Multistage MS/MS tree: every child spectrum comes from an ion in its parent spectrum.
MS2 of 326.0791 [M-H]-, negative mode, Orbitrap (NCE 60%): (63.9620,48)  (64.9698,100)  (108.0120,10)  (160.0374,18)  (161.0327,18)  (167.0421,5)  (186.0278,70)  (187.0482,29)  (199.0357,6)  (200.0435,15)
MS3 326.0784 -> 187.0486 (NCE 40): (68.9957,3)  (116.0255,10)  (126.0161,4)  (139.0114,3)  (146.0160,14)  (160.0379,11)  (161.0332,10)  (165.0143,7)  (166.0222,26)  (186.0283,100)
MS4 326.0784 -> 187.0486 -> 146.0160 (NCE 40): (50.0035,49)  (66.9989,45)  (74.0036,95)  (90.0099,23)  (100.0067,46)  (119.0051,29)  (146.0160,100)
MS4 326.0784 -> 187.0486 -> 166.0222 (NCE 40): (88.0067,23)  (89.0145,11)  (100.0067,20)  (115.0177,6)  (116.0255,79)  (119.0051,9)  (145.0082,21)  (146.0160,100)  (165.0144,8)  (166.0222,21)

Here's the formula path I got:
C11H15F3N3O3S- -(C3H9NO3S)-> C8H6F3N2-
Write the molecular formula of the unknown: C11H16F3N3O3S
Candidate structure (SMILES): CCNS(=O)(=O)c1ccc(C(F)(F)F)nc1NCCOC
